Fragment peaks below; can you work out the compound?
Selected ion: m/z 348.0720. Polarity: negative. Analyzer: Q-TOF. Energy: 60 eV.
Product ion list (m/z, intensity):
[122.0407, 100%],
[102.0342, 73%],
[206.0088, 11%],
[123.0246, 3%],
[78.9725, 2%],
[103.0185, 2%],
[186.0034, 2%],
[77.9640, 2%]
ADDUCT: [M-H]-
NEUTRAL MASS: 349.0796
PRECURSOR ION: C14H16F2NO5S-
FRAGMENTS: 206.0088 C7H6F2NO2S-, 102.0342 C7H4N-
FORMULA: C14H17F2NO5S
RDBE: 6
GROUPS: carboxylic acid; sulfonamide; benzene ring
SMILES: O=S(=O)(NCC1(C(=O)O)CCOCC1)c1ccc(C(F)F)cc1
